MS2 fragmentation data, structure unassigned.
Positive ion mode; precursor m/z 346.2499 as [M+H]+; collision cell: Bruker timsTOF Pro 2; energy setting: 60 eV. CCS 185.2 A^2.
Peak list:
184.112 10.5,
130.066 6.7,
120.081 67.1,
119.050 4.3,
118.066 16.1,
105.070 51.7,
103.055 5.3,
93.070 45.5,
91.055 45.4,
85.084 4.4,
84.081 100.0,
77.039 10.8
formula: C20H31N3O2
name: (2R)-N-({2-[(2,6-dimethylmorpholin-4-yl)methyl]phenyl}methyl)piperidine-2-carboxamide
smiles: CC1CN(Cc2ccccc2CNC(=O)C2CCCCN2)CC(C)O1
